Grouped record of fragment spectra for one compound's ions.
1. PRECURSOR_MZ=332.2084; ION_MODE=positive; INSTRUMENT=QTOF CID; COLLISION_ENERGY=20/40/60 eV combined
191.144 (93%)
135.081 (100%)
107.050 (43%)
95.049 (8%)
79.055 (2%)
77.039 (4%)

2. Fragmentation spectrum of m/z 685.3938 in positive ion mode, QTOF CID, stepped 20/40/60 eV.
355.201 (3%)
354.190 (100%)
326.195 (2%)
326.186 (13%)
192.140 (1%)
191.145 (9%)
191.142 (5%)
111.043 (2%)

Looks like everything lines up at 331.2011 from 332.2084 as [M+H]+, 331.2023 from 685.3938 as [2M+Na]+ neutral.
What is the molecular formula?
C17H25N5O2
Annotate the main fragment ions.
from the [2M+Na]+ precursor, 354.190 C17H25N5NaO2+; 191.142 C13H19O+
SMILES:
c1(OCC(C)C)ccc(C(C)(C)C(=O)N(C)Cc2nnn[nH]2)cc1
